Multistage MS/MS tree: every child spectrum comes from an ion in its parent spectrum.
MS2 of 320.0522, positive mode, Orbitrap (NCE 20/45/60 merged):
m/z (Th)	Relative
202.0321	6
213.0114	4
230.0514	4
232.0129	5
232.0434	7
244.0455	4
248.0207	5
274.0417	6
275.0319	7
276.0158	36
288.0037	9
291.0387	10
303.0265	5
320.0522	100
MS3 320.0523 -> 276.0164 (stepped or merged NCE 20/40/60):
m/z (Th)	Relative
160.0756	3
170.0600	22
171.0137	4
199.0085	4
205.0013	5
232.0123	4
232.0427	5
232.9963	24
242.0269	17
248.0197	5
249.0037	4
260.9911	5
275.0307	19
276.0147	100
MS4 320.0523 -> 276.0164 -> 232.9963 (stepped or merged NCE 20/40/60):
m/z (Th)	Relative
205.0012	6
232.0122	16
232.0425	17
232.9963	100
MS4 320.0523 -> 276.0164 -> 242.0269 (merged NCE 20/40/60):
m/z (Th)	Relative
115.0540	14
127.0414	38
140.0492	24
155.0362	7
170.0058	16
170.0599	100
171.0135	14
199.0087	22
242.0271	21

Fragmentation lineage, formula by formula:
C14H14N3O2S2+ -(CH4N2)-> C13H10NO2S2+ -(C2H3O)-> C11H7NOS2+
C14H14N3O2S2+ -(CH4N2)-> C13H10NO2S2+ -(H2S)-> C13H8NO2S+
{"adduct": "[M+H]+", "formula": "C14H13N3O2S2", "smiles": "COc1cccc(-c2cc3nc(SC)n(N)c(=O)c3s2)c1", "name": "3-amino-6-(3-methoxyphenyl)-2-(methylsulfanyl)thieno[3,2-d]pyrimidin-4(3H)-one"}
